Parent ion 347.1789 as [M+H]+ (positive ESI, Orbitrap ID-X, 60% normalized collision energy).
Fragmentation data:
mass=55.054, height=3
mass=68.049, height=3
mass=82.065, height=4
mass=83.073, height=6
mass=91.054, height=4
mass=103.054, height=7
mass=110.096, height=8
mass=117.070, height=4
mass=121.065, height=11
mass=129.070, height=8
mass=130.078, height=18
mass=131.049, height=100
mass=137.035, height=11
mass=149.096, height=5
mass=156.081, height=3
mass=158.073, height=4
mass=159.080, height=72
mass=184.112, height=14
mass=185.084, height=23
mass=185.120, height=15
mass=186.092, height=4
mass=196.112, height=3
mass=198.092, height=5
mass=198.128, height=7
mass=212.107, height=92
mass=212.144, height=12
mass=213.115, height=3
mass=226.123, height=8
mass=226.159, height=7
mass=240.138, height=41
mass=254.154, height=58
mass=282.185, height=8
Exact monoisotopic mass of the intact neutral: 346.1715. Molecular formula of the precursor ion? C19H27N2O2S+. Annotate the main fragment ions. 254.154 C17H20NO+; 240.138 C16H18NO+; 212.107 C14H14NO+; 159.080 C11H11O+; 131.049 C9H7O+. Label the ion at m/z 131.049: C9H7O+. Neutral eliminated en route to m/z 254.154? C2H7NOS. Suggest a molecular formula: C19H26N2O2S. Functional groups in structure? amide, benzene ring, pyrrolidine. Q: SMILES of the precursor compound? c1(C2CCC2)cccc(C(=O)N2CCCC23CCCS(=N)(=O)C3)c1.
